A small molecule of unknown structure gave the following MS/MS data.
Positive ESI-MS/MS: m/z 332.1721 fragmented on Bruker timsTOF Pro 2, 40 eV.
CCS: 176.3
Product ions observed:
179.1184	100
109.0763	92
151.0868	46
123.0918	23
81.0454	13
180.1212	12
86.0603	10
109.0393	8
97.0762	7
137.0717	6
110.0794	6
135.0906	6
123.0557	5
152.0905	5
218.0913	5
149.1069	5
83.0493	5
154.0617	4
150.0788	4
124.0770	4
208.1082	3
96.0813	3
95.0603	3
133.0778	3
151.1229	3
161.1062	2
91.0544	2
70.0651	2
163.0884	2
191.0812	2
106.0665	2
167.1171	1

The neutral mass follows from [M+H]+ as 332.1721 - 1.0073 = 331.1648 Da.
How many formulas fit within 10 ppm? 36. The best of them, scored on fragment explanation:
C16H21N5O3 +1.2 ppm, 98%
C13H22FN5O4 -2.3 ppm, 97%
C10H22N9O2P +4.3 ppm, 98%
C14H20F3N5O +8.5 ppm, 97%
Candidate C16H21N5O3 preferred (+1.2 ppm, RDBE 9); candidates such as C10H22N9O2P achieve the same coverage only with more heteroatom kinds.
Proposed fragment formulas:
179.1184 C10H15N2O+, loss of C6H7N3O2
151.0868 C8H11N2O+, loss of C8H11N3O2
123.0918 C7H11N2+, loss of C9H11N3O3
109.0763 C6H9N2+, loss of C10H13N3O3
81.0454 C4H5N2+, loss of C12H17N3O3
Annotation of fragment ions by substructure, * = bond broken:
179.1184 *C1CCCOC1c1cnn(CC)c1
109.0763 *C(*)c1cnn(CC)c1
81.0454 *Cn1cc(*)cn1
Note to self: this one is CCn1cc(C2OCCCC2NC(=O)c2cc(C)nc(O)n2)cn1, C16H21N5O3.
